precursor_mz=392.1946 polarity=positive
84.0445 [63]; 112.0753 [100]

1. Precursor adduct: [M+Na]+
2. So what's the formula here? C21H27N3O3
3. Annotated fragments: 112.0753 C6H10NO+, 84.0445 C4H6NO+
4. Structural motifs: amide; benzene ring; indole; morpholine
5. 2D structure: CC(NC(=O)C1CCC1)C(=O)N1CCOCC1Cc1c[nH]c2ccccc12
6. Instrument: Orbitrap ID-X
7. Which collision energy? NCE 45
